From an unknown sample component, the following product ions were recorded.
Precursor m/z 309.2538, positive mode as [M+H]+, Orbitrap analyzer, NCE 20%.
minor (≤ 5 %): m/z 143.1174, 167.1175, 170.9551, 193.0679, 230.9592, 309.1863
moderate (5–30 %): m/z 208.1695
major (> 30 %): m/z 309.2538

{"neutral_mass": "308.2464", "precursor_ion": "C18H33N2O2+", "fragments": "208.1695 C13H22NO+", "formula": "C18H32N2O2", "rdbe": "4", "groups": "amide, alcohol, tertiary amine, piperidine", "smiles": "O=C(NCCN1CCC(O)CC1)C1CCCC2CCCCC21", "name": "N-[2-(4-hydroxypiperidin-1-yl)ethyl]-decahydronaphthalene-1-carboxamide"}
